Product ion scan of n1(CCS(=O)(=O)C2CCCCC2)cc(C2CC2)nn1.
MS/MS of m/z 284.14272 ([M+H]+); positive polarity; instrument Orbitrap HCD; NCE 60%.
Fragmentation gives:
ProductMz | Height | label
----- | ----- | -----
41.03848 | 3 | C3H5+
53.03838 | 2 | C4H5+
54.04620 | 2 | C4H6+
55.05404 | 53 | C4H7+
65.03831 | 3 | 
68.04923 | 18 | 
74.98965 | 2 | C2H3OS+
80.04919 | 13 | 
83.08526 | 9 | C6H11+
95.06009 | 49 | 
109.06314 | 2 | C5H7N3+
110.07106 | 7 | C5H8N3+
122.07099 | 100 | C6H8N3+
123.09185 | 3 | 
136.08673 | 3 | C7H10N3+
